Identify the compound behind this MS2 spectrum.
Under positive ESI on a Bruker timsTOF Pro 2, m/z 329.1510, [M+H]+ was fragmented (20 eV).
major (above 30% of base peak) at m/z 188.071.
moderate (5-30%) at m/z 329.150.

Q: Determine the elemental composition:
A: C18H20N2O4
Q: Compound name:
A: 7-(1-methyl-2-oxo-1,2,3,4-tetrahydroquinoline-6-carbonyl)-7-azabicyclo[2.2.1]heptane-2-carboxylic acid
Q: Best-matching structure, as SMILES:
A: OC(=O)C1CC2CCC1N2C(=O)c1ccc2c(c1)CCC(=O)N2C
